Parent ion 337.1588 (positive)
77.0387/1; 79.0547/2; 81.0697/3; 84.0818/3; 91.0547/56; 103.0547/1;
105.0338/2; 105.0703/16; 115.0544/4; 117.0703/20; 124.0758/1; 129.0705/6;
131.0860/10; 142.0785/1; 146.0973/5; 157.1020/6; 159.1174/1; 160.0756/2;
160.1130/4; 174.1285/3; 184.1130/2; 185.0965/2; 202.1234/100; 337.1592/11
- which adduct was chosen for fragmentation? [M+H]+
- Candidate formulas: C17H24N2O3S (+2.3 ppm), C15H26F2N2S2 (+2.9 ppm), C16H26ClFO4 (+3.4 ppm), C14H28N2O3S2 (-7.8 ppm), C16H23F3O4 (-9.9 ppm); 51 CHNOPSFCl formulas within 10 ppm
- Formula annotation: C17H24N2O3S
- Main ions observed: 202.1234 C13H16NO+, 157.1020 C12H13+, 146.0973 C10H12N+, 131.0860 C10H11+, 129.0705 C10H9+, 117.0703 C9H9+, 105.0703 C8H9+, 91.0547 C7H7+
- What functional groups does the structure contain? sulfone, urea, benzene ring
- Molecule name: N-(1,1-dioxo-1lambda6-thiolan-3-yl)-4-phenylazepane-1-carboxamide
- Inferred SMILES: O=C(NC1CCS(=O)(=O)C1)N1CCCC(c2ccccc2)CC1
- Instrument: Bruker timsTOF Pro 2
- CE: 20/40/60 eV combined
- Collision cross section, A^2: 176.4
